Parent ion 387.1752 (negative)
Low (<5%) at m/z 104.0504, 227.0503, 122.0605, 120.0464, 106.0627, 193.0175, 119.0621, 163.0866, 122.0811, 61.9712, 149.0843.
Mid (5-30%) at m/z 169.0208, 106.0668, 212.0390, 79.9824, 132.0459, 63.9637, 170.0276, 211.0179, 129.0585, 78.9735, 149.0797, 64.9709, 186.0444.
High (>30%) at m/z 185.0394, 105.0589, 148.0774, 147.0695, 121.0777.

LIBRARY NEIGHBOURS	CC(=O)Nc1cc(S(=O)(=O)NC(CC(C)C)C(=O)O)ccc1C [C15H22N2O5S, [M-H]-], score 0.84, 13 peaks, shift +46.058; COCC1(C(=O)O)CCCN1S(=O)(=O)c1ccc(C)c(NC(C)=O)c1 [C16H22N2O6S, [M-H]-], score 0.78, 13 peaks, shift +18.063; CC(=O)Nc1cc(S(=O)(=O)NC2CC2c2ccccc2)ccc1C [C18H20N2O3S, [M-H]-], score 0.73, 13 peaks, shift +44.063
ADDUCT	[M-H]-
FORMULA	C21H28N2O3S
GROUPS	amide; sulfonamide; benzene ring
SMILES	CC(=O)Nc1cc(S(=O)(=O)NCC(Cc2ccccc2)C(C)C)ccc1C
INSTRUMENT	Bruker timsTOF Pro 2
COLLISION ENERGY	60 eV
CCS	189.5
